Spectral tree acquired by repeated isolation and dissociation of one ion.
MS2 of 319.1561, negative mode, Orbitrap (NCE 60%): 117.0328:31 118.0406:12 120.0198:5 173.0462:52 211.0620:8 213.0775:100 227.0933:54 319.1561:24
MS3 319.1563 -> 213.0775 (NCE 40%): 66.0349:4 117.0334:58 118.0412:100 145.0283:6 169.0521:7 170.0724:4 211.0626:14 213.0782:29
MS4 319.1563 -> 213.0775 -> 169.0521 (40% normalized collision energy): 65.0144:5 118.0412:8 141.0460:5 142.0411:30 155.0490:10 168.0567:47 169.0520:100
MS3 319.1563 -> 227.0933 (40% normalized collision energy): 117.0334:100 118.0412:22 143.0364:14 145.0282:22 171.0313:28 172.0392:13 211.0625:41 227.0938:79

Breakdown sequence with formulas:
C19H19N4O- -(C8H10)-> C11H9N4O- -(C2H4O)-> C9H5N4-
C19H19N4O- -(C7H8)-> C12H11N4O-
Adduct: [M-H]-
Formula: C19H20N4O
Smiles: c1nc2nc[nH]c2cc1C(=O)N1CCC(c2ccccc2)C(C)C1
